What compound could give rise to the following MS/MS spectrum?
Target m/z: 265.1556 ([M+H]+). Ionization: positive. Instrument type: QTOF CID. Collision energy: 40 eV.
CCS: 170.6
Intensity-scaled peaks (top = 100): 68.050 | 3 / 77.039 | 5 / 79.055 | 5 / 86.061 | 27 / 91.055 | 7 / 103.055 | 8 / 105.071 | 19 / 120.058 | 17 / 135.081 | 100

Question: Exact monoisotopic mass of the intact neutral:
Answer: 264.1474
Question: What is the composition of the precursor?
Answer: C14H21N2O3+
Question: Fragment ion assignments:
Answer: 135.081 C9H11O+, 120.058 C8H8O+, 105.071 C8H9+, 103.055 C8H7+, 91.055 C7H7+, 86.061 C4H8NO+, 79.055 C6H7+, 77.039 C6H5+
Question: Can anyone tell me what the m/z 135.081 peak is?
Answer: C9H11O+
Question: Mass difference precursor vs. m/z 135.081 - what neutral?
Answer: C5H10N2O2
Question: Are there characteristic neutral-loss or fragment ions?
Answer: 91.055 = benzyl/tropylium, 77.039 = phenyl
Question: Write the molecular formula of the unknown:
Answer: C14H20N2O3
Question: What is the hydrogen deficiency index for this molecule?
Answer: 6
Question: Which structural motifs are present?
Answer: amide, alcohol, methoxy, secondary amine, benzene ring, pyrrolidine
Question: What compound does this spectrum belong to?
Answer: 4-hydroxy-N-[(3-methoxy-4-methylphenyl)methyl]pyrrolidine-2-carboxamide
Question: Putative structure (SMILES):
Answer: COc1cc(CNC(=O)C2CC(O)CN2)ccc1C
